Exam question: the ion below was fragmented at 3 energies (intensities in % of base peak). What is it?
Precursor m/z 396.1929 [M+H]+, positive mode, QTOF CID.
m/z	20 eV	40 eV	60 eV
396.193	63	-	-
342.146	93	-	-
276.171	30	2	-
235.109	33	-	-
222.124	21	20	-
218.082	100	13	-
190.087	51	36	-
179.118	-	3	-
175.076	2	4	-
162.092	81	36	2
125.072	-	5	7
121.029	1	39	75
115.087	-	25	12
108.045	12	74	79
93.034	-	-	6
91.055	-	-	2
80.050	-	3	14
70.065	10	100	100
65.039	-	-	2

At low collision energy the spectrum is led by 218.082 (C12H12NO3+); at high energy, 70.065 (C4H8N+) takes over.
1. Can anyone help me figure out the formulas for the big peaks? 342.146 C18H20N3O4+, 276.171 C15H22N3O2+, 235.109 C12H15N2O3+, 222.124 C11H16N3O2+, 218.082 C12H12NO3+, 190.087 C11H12NO2+, 162.092 C10H12NO+, 121.029 C7H5O2+
2. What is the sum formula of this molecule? C22H25N3O4
3. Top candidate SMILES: O=C(NCc1ccc(OCC2CC2)nc1)C1CCCN1C(=O)c1ccccc1O
